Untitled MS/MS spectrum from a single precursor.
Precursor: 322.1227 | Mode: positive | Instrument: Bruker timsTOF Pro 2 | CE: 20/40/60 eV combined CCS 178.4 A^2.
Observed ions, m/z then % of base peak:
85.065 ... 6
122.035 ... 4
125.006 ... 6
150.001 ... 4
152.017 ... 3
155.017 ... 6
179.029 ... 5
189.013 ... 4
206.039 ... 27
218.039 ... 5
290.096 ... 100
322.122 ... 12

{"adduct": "[M+H]+", "formula": "C15H19N3O3S", "rdbe": "8", "smiles": "C(C1CCCO1)n1cc(NC(=O)c2sccc2COC)cn1"}
